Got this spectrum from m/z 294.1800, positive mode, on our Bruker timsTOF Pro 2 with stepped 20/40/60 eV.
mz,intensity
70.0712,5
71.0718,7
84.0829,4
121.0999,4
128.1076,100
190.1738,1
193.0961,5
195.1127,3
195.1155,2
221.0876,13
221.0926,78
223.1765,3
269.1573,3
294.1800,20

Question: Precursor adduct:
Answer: [M+Na]+
Question: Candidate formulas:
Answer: C13H25N3O3 (+4.4 ppm), C11H22FN7 (-4.8 ppm), C13H25F4N (-5.7 ppm), C8H23F2N7O (-9.0 ppm)
Question: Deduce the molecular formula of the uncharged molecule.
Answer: C13H25N3O3
Question: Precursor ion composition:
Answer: C13H25N3NaO3+
Question: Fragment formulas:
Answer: 221.0876 C9H14N2NaO3+, 195.1127 C10H15N2O2+, 193.0961 C10H13N2O2+, 128.1076 C7H14NO+, 71.0718 C4H9N+
Question: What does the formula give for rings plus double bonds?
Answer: 3
Question: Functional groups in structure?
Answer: amide, imide, tertiary amine, urea, morpholine
Question: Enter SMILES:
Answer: CC1CN(CC(=O)NC(=O)NC(C)(C)C)CC(C)O1
Question: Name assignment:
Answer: 3-tert-butyl-1-[2-(2,6-dimethylmorpholin-4-yl)acetyl]urea
